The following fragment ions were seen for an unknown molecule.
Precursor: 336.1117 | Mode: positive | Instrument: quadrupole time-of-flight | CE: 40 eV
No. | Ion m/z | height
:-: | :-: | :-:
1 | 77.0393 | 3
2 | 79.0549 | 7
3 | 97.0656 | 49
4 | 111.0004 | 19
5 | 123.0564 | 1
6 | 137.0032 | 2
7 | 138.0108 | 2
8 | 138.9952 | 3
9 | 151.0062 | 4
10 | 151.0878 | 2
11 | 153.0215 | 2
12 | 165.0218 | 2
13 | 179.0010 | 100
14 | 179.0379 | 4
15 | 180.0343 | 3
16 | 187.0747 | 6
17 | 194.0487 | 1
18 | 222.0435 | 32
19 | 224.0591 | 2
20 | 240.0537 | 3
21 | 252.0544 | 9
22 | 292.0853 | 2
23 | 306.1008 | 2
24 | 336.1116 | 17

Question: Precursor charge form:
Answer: [M+H]+
Question: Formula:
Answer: C16H18ClN3O3
Question: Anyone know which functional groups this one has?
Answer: aniline nitrogen; benzene ring; morpholine; aryl chloride
Question: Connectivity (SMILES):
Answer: Clc1cccc(-c2nnc(N3CCOC4(CCCOC4)C3)o2)c1
